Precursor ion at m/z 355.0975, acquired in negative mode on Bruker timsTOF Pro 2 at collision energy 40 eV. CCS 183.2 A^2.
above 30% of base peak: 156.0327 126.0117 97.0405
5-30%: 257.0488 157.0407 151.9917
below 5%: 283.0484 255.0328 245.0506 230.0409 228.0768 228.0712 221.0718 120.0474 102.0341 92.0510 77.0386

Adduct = [M-H]-
Formula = C18H17ClN4O2
Smiles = CCc1nnc(CNc2ccccc2C(=O)Nc2ccc(Cl)cc2)o1
